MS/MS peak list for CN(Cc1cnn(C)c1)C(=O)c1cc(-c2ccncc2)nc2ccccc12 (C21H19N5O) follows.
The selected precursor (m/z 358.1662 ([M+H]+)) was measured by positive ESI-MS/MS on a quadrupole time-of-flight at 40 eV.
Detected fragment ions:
#1 m/z 95.061, rel_int 17, ann C5H7N2+
#2 m/z 124.088, rel_int 2, ann C6H10N3+
#3 m/z 205.077, rel_int 9, ann C14H9N2+
#4 m/z 206.085, rel_int 41, ann C14H10N2+
#5 m/z 207.092, rel_int 54, ann C14H11N2+
#6 m/z 233.072, rel_int 3, ann C15H9N2O+
#7 m/z 234.103, rel_int 4, ann C15H12N3+
#8 m/z 235.087, rel_int 2, ann C15H11N2O+
#9 m/z 262.099, rel_int 31, ann C16H12N3O+
#10 m/z 264.114, rel_int 100, ann C16H14N3O+
#11 m/z 358.167, rel_int 26, ann C21H20N5O+
CCS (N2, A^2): 192.4
